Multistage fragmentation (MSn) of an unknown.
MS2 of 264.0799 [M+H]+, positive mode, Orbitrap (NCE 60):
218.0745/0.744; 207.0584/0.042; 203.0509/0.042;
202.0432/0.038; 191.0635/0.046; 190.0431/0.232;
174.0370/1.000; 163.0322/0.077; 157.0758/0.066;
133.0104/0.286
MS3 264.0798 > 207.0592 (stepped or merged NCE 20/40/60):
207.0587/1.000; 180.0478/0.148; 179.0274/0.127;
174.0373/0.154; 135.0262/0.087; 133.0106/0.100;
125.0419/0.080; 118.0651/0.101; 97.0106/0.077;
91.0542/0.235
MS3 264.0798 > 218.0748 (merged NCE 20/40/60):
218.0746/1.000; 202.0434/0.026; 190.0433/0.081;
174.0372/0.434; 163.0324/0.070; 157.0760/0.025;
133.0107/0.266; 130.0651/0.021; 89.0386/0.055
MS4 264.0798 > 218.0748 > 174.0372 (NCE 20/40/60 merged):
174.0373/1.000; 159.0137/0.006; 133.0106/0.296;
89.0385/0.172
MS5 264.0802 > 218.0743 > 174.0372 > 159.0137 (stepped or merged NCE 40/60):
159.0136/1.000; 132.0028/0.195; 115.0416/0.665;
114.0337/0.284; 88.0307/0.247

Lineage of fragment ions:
C12H14N3O2S+ -(C2H3NO)-> C10H11N2OS+
C12H14N3O2S+ -(CH2O2)-> C11H12N3S+ -(CH4N2)-> C10H8NS+ -(CH3)-> C9H5NS+
Identify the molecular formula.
C12H13N3O2S
Structure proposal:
s1c2c(c3c(NCC(=O)O)ncnc13)CCCC2
